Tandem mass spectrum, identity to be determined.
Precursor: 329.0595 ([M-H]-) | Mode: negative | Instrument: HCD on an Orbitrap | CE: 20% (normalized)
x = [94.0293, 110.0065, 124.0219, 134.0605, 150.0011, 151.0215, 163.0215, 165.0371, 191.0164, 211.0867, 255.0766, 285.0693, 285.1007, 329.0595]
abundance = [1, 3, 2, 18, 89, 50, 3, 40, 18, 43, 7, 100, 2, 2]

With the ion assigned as [M-H]-, the free molecule has mass 329.0595 + 1.0073 = 330.0668.
Mass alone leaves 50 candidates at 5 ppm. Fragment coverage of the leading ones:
C11H15ClN6O2S +0.6 ppm, 73%
C16H14N2O4S -2.0 ppm, 100%
C8H16ClFN6O3S -2.8 ppm, 76%
C9H14N8O2S2 -4.1 ppm, 83%
Most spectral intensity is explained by C16H14N2O4S; it sits at -2.0 ppm with RDBE 11.
Annotated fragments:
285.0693 C15H13N2O2S-, loss of carbon dioxide (CO2)
191.0164 C10H7O2S-, loss of C6H6N2O2
151.0215 C8H7OS-, loss of C8H6N2O3
150.0011 C7H4NOS-, loss of C9H9NO3
134.0605 C8H8NO-, loss of C8H5NO3S
110.0065 C5H4NS-, loss of C11H9NO4
For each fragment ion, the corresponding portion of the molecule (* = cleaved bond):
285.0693 *c1cccnc1SCC(=O)Nc1ccc(C(C)=O)cc1
134.0605 *Nc1ccc(C(C)=O)cc1
110.0065 *Sc1ncccc1*
Formula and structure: C16H14N2O4S; CC(=O)c1ccc(NC(=O)CSc2ncccc2C(=O)O)cc1
